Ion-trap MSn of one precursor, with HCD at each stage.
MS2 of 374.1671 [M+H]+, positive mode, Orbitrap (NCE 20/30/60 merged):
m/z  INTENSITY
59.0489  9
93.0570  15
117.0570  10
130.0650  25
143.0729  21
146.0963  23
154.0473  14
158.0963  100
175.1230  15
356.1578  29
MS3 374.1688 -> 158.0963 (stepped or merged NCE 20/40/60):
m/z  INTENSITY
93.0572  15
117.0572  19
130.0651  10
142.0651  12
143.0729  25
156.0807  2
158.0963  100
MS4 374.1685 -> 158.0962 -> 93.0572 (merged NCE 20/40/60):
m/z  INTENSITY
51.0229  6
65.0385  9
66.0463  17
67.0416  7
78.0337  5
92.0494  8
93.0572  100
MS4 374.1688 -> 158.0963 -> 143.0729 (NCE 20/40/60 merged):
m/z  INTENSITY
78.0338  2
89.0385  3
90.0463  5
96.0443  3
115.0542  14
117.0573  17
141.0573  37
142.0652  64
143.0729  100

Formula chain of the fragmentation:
C17H23F3N3O3+ -(C6H11F3N2O3)-> C11H12N+ -(C5H5)-> C6H7N+
C17H23F3N3O3+ -(C6H11F3N2O3)-> C11H12N+ -(CH3)-> C10H9N+
Q: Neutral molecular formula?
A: C17H22F3N3O3
Q: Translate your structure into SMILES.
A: CC(C)(NC(=O)C(F)(F)F)C(=O)N1CCC(O)(Cc2ccccn2)CC1
